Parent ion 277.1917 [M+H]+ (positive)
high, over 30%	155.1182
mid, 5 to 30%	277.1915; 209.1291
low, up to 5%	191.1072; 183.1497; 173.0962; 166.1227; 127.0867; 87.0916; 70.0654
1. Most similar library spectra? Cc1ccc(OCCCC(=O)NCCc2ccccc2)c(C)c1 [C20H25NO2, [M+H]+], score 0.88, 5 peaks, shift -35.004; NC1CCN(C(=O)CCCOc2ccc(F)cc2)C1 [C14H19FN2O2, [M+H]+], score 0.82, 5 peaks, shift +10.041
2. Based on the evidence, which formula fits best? C16H24N2O2
3. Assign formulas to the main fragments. 155.1182 C8H15N2O+
4. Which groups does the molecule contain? amide; primary amine; benzene ring; pyrrolidine
5. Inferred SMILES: Cc1ccc(OCCCC(=O)N2CCC(N)C2)cc1C
6. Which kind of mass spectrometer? Bruker timsTOF Pro 2
7. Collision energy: 20 eV
8. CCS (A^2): 173.0
